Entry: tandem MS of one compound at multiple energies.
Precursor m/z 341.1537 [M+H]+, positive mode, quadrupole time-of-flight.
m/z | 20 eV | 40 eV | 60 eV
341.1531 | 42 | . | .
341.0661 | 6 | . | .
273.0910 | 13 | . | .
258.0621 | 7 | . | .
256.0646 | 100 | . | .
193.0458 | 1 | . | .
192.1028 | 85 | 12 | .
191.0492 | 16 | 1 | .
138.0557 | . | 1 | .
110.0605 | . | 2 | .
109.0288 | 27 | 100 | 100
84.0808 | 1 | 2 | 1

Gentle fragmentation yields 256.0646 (C11H14NO4S+) as the main ion, while stronger fragmentation makes 109.0288 (C6H5O2+) the main ion.
1. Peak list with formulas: 273.0910 C11H17N2O4S+; 256.0646 C11H14NO4S+; 192.1028 C11H14NO2+; 109.0288 C6H5O2+
2. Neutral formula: C16H24N2O4S
3. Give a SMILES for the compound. Cc1ccc(C(=O)N2CCCC(S(=O)(=O)NC3CCCC3)C2)o1
